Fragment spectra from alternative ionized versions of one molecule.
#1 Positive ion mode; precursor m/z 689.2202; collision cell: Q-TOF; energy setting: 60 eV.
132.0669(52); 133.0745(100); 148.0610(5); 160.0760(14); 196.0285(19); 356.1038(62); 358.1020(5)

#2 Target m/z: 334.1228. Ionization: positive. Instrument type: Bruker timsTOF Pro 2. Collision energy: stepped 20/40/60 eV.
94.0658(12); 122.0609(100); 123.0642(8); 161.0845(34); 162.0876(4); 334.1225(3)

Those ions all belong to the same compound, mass 333.1155 from 689.2202 as [2M+Na]+; 333.1155 from 334.1228 as [M+H]+.
FORMULA: C16H19N3O3S
FRAGMENTS: from the [M+H]+ precursor, 161.0845 C10H11NO+; 122.0609 C7H8NO+; 94.0658 C6H8N+
SMILES: C#CCOc1ccc(N(C)S(=O)(=O)c2cn(C(C)C)cn2)cc1
NAME: N-methyl-N-[4-(prop-2-yn-1-yloxy)phenyl]-1-(propan-2-yl)-1H-imidazole-4-sulfonamide
